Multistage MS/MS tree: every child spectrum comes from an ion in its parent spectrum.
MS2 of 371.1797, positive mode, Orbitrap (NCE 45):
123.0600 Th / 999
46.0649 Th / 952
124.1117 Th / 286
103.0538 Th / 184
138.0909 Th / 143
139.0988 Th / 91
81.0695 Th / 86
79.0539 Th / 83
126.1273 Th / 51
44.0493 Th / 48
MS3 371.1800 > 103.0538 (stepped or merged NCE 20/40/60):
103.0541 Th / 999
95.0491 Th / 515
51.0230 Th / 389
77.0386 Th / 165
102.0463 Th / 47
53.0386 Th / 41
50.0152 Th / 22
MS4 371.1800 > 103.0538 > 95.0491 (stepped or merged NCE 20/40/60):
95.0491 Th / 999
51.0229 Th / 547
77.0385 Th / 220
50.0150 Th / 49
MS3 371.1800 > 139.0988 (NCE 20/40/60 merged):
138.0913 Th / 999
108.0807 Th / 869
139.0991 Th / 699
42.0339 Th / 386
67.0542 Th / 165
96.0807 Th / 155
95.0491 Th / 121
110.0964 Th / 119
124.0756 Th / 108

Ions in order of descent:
C18H28FN2O3S+ -(C10H21FN2O3S)-> C8H7+
C18H28FN2O3S+ -(C10H15FNO2S)-> C8H13NO+
Q: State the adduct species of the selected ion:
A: [M+H]+
Q: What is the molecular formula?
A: C18H27FN2O3S
Q: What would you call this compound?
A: 4-[2-(4-fluorophenyl)ethanesulfonyl]-N,N-dimethyl-octahydro-2H-1,4-benzoxazin-7-amine
Q: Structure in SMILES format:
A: CN(C)C1CCC2C(C1)OCCN2S(=O)(=O)CCc1ccc(F)cc1
